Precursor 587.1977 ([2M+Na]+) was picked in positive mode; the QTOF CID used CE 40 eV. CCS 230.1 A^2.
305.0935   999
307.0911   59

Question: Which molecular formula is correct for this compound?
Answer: C13H18N2O3S
Question: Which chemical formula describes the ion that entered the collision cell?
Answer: C26H36N4NaO6S2+
Question: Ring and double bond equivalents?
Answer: 6
